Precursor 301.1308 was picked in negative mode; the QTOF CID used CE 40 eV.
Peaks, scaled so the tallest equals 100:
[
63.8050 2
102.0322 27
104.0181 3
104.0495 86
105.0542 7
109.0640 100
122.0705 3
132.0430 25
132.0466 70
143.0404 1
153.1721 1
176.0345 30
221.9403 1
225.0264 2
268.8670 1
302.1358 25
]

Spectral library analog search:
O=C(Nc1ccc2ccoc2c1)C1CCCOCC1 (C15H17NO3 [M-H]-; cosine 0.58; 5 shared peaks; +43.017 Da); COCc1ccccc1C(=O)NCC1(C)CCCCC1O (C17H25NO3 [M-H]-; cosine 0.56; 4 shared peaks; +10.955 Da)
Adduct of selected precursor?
[M-H]-
Possible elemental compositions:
C14H26Cl2F2 (+0.4 ppm), C15H18N4O3 (+0.6 ppm), C15H26O2S2 (+2.2 ppm), C9H24Cl2N6O (-2.6 ppm), C10H18F4N4O2 (+4.9 ppm); 34 CHNOPSFCl formulas within 10 ppm
Formula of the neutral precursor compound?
C15H18N4O3
Product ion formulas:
132.0466 C8H6NO-, 109.0640 C7H9O-, 104.0495 C7H6N-
Which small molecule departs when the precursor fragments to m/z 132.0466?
C7H11N3O2
Top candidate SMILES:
Cc1nn(C)c(C)c1NC(=O)NCc1cccc(C(=O)O)c1
